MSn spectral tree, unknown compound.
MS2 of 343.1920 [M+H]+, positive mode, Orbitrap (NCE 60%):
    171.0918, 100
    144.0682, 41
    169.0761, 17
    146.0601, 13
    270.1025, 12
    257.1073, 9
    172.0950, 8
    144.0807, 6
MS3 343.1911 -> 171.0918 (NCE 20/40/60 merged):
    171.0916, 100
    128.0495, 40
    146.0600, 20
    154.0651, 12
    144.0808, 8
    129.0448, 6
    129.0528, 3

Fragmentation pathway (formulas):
C22H23N4+ -(C11H12N2)-> C11H11N2+
Q: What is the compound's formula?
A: C22H22N4
Q: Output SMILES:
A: CCn1c(=NN=c2ccc3ccccc3n2CC)ccc2ccccc21
